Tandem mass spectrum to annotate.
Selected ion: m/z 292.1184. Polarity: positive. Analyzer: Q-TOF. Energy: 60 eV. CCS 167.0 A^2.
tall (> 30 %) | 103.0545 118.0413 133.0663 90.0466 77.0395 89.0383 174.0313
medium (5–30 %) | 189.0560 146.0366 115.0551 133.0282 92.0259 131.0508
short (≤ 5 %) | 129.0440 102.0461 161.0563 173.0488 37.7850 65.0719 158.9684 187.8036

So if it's [M+H]+, the molecule itself is 292.1184 - 1.0073 = 291.1111 Da.
10 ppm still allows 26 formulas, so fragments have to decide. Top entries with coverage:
C15H17NO5 +1.5 ppm, 98%
C13H19F2NO2S +2.3 ppm, 90%
C16H13N5O -3.0 ppm, 87%
C13H14FN5O2 -7.0 ppm, 98%
C14H18N3O2P -8.7 ppm, 97%
Tied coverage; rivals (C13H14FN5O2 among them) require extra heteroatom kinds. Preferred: C15H17NO5, +1.5 ppm, RDBE 8.
Peak-by-peak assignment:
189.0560 C11H9O3+, loss of C4H9NO2
174.0313 C10H6O3+, loss of C5H12NO2
146.0366 C9H6O2+, loss of C6H12NO3
133.0663 C9H9O+, loss of C6H9NO4
131.0508 C9H7O+, loss of C6H11NO4
118.0413 C8H6O+, loss of C7H12NO4
115.0551 C9H7+, loss of C6H11NO5
103.0545 C8H7+, loss of C7H11NO5
77.0395 C6H5+, loss of C9H13NO5; phenyl
Conclusion: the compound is COC(=O)C(C)NC(=O)c1oc2c(OC)cccc2c1C, formula C15H17NO5.
